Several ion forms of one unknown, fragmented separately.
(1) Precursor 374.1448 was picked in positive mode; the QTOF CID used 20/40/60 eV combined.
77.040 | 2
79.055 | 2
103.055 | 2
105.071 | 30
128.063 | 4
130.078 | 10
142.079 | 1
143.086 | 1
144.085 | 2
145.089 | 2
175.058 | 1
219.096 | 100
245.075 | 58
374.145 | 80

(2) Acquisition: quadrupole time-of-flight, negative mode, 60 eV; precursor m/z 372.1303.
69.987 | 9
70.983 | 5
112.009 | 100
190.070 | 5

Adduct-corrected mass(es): 373.1375 from 374.1448 as [M+H]+; 373.1376 from 372.1303 as [M-H]-.
formula	C18H20FN5OS
fragments	from the [M-H]- precursor, 112.009 C4H4N2S-
smiles	Cc1cccc(Cc2sc(NC(=O)Nc3cnn(CCF)c3)nc2C)c1
